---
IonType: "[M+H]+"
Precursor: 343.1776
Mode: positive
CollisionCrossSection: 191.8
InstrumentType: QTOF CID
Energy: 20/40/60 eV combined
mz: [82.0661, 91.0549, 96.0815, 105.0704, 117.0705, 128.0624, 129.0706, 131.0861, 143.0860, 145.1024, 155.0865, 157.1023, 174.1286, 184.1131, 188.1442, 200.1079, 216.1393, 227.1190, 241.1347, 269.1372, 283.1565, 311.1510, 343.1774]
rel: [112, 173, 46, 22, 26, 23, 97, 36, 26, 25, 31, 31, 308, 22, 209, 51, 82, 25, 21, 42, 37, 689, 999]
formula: C18H22N4O3
groups: ester; amide; methoxy; benzene ring; piperidine
smiles: COC(=O)c1ncn(CC(=O)N2CCC(Cc3ccccc3)CC2)n1
